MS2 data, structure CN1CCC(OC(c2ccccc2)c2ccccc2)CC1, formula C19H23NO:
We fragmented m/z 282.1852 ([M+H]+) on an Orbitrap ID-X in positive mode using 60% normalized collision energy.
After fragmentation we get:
[167.0858 100] "C13H11+"
[116.1069 52] "C6H14NO+"
[165.0701 36] "C13H9+"
[152.0621 35]
[166.0780 13] "C13H10+"
[44.0495 13] "C2H6N+"
[114.0913 11] "C6H12NO+"
